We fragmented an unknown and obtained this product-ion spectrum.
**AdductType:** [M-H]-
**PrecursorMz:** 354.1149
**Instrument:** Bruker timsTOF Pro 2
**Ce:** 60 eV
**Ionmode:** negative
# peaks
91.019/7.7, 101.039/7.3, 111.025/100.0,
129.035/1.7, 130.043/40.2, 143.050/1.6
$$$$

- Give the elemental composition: C20H18FNO4
- Which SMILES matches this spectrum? O=C(O)c1cc2cc(CN3CCC(Oc4cccc(F)c4)C3)ccc2o1
